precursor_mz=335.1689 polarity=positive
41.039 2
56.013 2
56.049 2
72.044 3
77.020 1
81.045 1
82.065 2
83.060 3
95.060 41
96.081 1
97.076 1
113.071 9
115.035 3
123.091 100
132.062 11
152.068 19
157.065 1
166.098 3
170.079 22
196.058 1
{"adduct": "[M+H]+", "candidate_formulas": "C14H21F3N4O2 (-0.1 ppm), C16H27FO4S (+0.6 ppm), C17H20F2N4O (+3.3 ppm), C18H29Cl2F (-4.2 ppm); 19 CHNOPSFCl formulas within 5 ppm", "formula": "C14H21F3N4O2", "smiles": "CC(Cc1cc(C)[nH]n1)NC(=O)N1CCC(O)(C(F)(F)F)CC1", "instrument": "Orbitrap ID-X", "collision_energy": "NCE 60"}
